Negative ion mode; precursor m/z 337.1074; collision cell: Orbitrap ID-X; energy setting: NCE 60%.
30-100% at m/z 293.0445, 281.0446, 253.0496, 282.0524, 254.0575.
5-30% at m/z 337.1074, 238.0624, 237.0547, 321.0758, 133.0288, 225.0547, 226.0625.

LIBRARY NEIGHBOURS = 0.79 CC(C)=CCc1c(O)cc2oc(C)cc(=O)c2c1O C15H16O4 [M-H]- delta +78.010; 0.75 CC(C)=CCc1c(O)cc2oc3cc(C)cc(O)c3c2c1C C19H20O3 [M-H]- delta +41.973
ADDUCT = [M-H]-
FORMULA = C20H18O5
FRAGMENTS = 321.0758 C19H13O5-; 282.0524 C16H10O5-; 281.0446 C16H9O5-; 254.0575 C15H10O4-; 253.0496 C15H9O4-; 238.0624 C15H10O3-; 237.0547 C15H9O3-; 133.0288 C8H5O2-
CLASS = Phenylpropanoids and polyketides / Isoflavonoids
NP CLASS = Shikimates and Phenylpropanoids > Isoflavonoids
SMILES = CC(C)=CCc1c(O)cc2occ(-c3ccc(O)cc3)c(=O)c2c1O
NAME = Wighteone
MAIN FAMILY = Fabaceae
